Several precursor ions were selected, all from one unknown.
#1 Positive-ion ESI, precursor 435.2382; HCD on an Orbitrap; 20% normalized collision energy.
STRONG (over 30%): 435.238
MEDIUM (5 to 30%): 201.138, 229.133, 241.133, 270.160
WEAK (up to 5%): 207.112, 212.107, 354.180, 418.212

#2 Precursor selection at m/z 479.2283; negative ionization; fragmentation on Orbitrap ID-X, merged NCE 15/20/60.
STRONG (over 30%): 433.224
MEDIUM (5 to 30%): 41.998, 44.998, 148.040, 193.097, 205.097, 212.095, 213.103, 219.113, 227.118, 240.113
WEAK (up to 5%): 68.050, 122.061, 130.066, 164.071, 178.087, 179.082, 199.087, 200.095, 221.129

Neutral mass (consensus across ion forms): 434.2309 from 435.2382 as [M+H]+, 434.2301 from 479.2283 as [M+HCOO]-
Formula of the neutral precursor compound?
C25H30N4O3
Main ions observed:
from the [M+H]+ precursor, 270.160 C16H20N3O+; 241.133 C15H17N2O+; 229.133 C14H17N2O+; 212.107 C14H14NO+; 201.138 C13H17N2+
Structure, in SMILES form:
Cc1cc(C2=NC3(CCN(CC(=O)NCc4cccc(OC)c4)CC3)NC2=O)ccc1C
